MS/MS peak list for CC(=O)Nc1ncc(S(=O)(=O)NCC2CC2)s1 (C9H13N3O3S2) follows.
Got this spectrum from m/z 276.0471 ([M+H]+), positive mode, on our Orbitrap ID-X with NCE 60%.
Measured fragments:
    (179.990,1000) "C3H6N3O2S2+"
    (100.009,572) "C3H4N2S+"
    (101.016,204) "C3H5N2S+"
    (72.998,122) "C2H3NS+"
    (55.054,81) "C4H7+"
    (43.018,80) "C2H3O+"
    (59.990,78) "CH2NS+"
    (191.990,73) "C4H6N3O2S2+"
    (116.003,55)
    (43.029,41)
    (74.006,35) "C2H4NS+"
    (164.979,30) "C3H5N2O2S2+"
    (61.010,23)
    (99.001,22) "C3H3N2S+"
